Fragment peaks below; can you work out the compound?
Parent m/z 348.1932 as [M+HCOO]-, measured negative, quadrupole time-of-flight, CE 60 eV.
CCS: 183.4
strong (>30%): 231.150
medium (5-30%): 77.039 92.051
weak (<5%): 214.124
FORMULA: C17H25N3O2
NAME: 1-[(ethylcarbamoyl)amino]-N-(1-phenylethyl)cyclopentane-1-carboxamide
SMILES: CCNC(=O)NC1(C(=O)NC(C)c2ccccc2)CCCC1
